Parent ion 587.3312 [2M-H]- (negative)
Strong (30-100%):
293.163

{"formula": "C14H22N4O3", "instrument": "Bruker timsTOF Pro 2", "collision_energy": "20 eV", "ccs": "243.0"}
